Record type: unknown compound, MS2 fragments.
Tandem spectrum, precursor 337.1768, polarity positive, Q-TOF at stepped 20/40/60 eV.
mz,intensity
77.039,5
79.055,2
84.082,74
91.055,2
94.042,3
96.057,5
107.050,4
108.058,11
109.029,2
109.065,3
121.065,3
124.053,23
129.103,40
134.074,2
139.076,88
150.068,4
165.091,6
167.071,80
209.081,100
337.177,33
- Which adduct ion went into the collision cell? [M+H]+
- Which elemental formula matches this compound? C17H24N2O5
- Structure, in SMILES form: COc1ccc(C(CC(=O)O)NC(=O)CN2CCCC2)cc1OC
- Which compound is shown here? 3-(3,4-dimethoxyphenyl)-3-[2-(pyrrolidin-1-yl)acetamido]propanoic acid
